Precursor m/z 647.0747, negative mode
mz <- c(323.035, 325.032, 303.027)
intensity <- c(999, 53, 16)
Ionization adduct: [2M-H]-
Write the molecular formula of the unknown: C11H14F2N2O3S2
Q: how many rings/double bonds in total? 5
Instrument: Bruker timsTOF Pro 2
CE: 20 eV
Collision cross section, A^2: 228.2
